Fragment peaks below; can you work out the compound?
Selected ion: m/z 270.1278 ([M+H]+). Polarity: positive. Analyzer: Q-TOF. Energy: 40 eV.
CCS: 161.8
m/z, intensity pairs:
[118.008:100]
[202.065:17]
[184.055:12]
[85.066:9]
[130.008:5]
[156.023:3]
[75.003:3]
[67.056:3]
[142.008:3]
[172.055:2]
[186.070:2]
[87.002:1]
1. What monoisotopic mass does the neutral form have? 269.1198
2. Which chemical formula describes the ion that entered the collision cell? C12H20N3O2S+
3. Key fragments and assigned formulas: 202.065 C7H12N3O2S+; 184.055 C7H10N3OS+; 156.023 C5H6N3OS+; 130.008 C3H4N3OS+; 118.008 C2H4N3OS+; 85.066 C5H9O+
4. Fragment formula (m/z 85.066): C5H9O+
5. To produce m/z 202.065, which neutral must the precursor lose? C5H8
6. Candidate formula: C12H19N3O2S
7. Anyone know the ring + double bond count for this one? 5
8. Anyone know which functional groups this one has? thioether
9. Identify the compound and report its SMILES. O=c1[nH]nc(SC2CCCC2)n1CC1CCCO1
10. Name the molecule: 3-(cyclopentylsulfanyl)-4-[(oxolan-2-yl)methyl]-4,5-dihydro-1H-1,2,4-triazol-5-one
